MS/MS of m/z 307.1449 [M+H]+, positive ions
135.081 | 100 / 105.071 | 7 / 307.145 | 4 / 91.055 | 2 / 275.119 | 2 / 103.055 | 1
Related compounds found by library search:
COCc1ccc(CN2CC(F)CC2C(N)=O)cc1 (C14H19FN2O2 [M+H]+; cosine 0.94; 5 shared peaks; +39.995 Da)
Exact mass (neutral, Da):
306.1368
Formula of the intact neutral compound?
C19H18N2O2
Which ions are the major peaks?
135.081 C9H11O+, 105.071 C8H9+
Indicative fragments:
91.055 = benzyl/tropylium
Translate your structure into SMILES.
COCc1ccc(CNC(=O)c2nccc3ccccc23)cc1
Instrument:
Bruker timsTOF Pro 2
Which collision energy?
20 eV
Collision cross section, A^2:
177.2
